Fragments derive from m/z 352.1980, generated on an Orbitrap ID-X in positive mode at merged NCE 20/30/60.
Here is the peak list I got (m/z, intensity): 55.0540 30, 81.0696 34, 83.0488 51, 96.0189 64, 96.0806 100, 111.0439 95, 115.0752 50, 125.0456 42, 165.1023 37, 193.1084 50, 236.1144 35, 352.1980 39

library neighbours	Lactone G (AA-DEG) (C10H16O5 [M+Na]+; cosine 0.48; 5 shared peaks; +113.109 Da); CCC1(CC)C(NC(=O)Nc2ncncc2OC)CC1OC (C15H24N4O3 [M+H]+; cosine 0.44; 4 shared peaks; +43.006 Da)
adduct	[M+H]+
neutral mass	351.1907
formula	C16H25N5O4
groups	amide; methoxy; piperidine
smiles	COC1(C(=O)NC2CCN(C(=O)c3cn[nH]n3)C(C)C2)CCCOC1
